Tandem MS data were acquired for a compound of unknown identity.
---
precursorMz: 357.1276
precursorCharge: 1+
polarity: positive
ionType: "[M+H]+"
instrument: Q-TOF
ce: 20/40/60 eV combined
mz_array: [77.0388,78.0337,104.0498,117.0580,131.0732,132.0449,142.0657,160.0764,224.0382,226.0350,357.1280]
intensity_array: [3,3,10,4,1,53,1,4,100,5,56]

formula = C19H20N2O3S
smiles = C(=O)(c1ccc(N2CCCS2(=O)=O)cc1)N1c2ccccc2CC1C
